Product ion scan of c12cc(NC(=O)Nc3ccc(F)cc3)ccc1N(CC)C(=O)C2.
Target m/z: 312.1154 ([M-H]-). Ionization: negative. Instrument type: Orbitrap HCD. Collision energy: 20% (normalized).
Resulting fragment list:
tall: [175.0867 [C10H11N2O-], 201.0659 [C11H9N2O2-]]
medium: [110.0405 [C6H5FN-]]
short: [146.0478 [C8H6N2O-], 312.1142 [C17H15FN3O2-]]
